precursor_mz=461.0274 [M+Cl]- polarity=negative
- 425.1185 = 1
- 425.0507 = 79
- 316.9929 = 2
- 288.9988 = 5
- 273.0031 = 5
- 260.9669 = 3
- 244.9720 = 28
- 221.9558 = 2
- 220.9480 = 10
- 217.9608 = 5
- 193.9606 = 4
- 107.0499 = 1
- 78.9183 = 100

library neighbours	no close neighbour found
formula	C21H19BrN2O3
fragments	425.0507 C21H18BrN2O3-, 288.9988 C13H10BrN2O-, 244.9720 C11H6BrN2-, 217.9608 C10H5BrN-, 78.9183 Br-
neutral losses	ClH (hydrogen chloride) to 425.0507
groups	ketone, carbamate, benzene ring, indole, pyrrolidine, aryl bromide
smiles	O=C(c1c[nH]c2ccc(Br)cc12)C1CCCN1C(=O)OCc1ccccc1
name	benzyl 2-(5-bromo-1H-indole-3-carbonyl)pyrrolidine-1-carboxylate
instrument	Orbitrap ID-X
collision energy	merged NCE 15/20/60
